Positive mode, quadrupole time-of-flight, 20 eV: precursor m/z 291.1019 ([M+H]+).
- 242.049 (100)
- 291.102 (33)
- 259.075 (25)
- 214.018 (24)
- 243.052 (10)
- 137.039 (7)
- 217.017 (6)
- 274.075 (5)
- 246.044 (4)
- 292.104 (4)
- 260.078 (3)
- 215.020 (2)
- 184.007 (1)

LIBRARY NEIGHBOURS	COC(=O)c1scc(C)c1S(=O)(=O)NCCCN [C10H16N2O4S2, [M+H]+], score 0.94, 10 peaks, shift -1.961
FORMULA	C11H18N2O5S
PRECURSOR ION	C11H19N2O5S+
SMILES	O=S(=O)(NCCCN)c1c(C)oc(C)c1C(=O)OC
